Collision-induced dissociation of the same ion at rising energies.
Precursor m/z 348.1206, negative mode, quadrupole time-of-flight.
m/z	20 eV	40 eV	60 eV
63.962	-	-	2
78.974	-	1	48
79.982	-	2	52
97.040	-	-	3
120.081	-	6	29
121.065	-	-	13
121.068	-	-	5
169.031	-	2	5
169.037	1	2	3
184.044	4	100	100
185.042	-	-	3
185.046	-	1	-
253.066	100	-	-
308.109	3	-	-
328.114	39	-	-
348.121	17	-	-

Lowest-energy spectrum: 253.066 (C11H13N2O3S-) on top. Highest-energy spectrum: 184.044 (C8H10NO2S-) on top.
So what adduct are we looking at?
[M-H]-
Annotated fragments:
328.114 C14H19FN3O3S-, 253.066 C11H13N2O3S-, 184.044 C8H10NO2S-, 79.982 H2NO2S-, 78.974 HNO2S-
Which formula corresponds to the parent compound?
C14H21F2N3O3S
Structure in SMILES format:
Cc1ccc(C)c(S(=O)(=O)NCCNC(=O)N(C)CC(F)F)c1
